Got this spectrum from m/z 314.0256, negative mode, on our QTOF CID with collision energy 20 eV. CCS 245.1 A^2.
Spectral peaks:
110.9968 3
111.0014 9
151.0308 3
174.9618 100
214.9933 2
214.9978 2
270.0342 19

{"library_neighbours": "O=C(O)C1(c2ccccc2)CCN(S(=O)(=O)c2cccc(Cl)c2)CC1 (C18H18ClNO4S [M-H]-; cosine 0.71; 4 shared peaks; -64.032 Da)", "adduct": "[M-H]-", "neutral_mass": "315.0332", "candidate_formulas": "C13H14ClNO4S (-1.0 ppm), C14H15ClFNS2 (+3.3 ppm), C8H8F3N3O7 (+4.6 ppm); 72 CHNOPSFCl formulas within 10 ppm", "formula": "C13H14ClNO4S", "neutral_losses": "CO2 (carbon dioxide) to 270.0342", "rdbe": "7", "smiles": "C=CCN(C1CC1)S(=O)(=O)c1cc(Cl)ccc1C(=O)O", "name": "4-chloro-2-[cyclopropyl(prop-2-en-1-yl)sulfamoyl]benzoic acid"}
